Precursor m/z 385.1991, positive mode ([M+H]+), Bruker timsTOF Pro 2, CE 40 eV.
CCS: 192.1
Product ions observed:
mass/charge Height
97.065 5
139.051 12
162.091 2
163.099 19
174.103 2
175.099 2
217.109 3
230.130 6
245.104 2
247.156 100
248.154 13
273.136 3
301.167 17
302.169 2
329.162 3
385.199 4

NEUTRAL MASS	384.1910
FORMULA	C19H24N6O3
RDBE	11
SMILES	Cc1noc(CCC(=O)Nc2ncnc3c2c(C)c(C)n3CC2CCCO2)n1
